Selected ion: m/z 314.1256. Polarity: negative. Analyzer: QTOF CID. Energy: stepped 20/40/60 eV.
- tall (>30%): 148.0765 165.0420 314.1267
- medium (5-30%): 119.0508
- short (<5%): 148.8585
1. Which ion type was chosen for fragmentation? [M-H]-
2. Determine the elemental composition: C15H17N5O3
3. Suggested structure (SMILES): NC(=O)Cn1cc(NC(=O)N2CCc3ccc(O)cc3C2)cn1
